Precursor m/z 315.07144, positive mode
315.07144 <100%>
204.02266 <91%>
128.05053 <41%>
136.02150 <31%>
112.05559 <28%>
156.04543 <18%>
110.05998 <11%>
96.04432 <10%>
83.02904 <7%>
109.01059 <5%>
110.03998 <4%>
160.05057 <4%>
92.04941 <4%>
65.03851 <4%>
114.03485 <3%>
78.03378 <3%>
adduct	[M+H]+
neutral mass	314.0638
formula	C15H11FN4OS
fragments	204.02266 C9H6N3OS+; 112.05559 C6H7FN+; 110.03998 C6H5FN+; 92.04941 C6H6N+; 78.03378 C5H4N+
rdbe	12
smiles	Cc1cnc(C(=O)Nc2nc(-c3ccccn3)cs2)c(F)c1
instrument	Orbitrap ID-X, MSn scans merged into one pseudo-MS2
collision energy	stepped or merged NCE 20/30/40/45/60
